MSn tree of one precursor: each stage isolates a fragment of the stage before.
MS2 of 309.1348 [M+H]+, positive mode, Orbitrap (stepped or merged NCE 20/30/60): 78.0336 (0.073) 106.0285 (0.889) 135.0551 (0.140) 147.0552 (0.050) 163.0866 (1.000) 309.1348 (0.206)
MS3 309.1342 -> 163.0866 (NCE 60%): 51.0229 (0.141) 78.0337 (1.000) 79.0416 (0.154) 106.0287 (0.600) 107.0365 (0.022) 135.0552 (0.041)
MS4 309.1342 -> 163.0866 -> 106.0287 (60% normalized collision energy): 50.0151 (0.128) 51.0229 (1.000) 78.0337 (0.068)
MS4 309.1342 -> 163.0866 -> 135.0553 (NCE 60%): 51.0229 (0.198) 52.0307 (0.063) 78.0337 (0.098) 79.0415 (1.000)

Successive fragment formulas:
C17H17N4O2+ -(C8H6N2O)-> C9H11N2O+ -(C3H7N)-> C6H4NO+
C17H17N4O2+ -(C8H6N2O)-> C9H11N2O+ -(C2H4)-> C7H7N2O+
Determine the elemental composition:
C17H16N4O2
What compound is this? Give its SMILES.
c1cc(C(=O)NCCCn2cnc3ccccc3c2=O)ccn1
